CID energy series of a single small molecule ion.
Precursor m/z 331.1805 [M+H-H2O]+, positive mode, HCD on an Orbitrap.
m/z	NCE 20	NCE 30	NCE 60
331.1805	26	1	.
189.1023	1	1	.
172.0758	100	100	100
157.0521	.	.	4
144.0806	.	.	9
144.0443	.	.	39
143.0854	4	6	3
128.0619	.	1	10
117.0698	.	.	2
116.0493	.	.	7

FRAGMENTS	172.0758 C11H10NO+; 144.0443 C9H6NO+; 128.0619 C10H8+
FORMULA	C22H24N2O2
SMILES	CCn1cc(C(=O)NCC2(C(O)c3ccccc3)CC2)c2ccccc21
